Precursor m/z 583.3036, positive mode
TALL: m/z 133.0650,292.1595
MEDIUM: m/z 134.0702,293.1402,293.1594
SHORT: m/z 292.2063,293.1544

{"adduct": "[2M+H]+", "formula": "C16H21NO4", "smiles": "Cc1cccc(C(=O)N(CC(=O)O)C2CCOCC2)c1C", "instrument": "Bruker timsTOF Pro 2", "collision_energy": "20 eV", "ccs": "235.0"}
